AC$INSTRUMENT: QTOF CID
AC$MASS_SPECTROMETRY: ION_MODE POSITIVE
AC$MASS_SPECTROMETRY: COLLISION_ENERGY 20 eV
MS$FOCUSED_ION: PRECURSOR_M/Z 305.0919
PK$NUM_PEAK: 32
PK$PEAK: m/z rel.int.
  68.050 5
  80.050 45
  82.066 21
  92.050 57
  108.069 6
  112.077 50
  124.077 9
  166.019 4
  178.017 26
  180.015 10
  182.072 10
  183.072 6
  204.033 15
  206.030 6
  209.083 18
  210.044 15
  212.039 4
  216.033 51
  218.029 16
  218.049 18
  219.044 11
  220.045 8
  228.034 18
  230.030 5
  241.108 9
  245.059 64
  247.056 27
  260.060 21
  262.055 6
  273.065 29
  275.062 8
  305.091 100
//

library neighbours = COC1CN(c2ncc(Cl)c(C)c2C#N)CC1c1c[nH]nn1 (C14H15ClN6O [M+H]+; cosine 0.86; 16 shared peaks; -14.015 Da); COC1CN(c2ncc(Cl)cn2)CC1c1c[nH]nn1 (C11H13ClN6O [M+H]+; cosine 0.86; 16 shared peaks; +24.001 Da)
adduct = [M+H]+
neutral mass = 304.0839
formula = C13H13ClN6O
smiles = COC1CN(c2ncc(C#N)cc2Cl)CC1c1c[nH]nn1
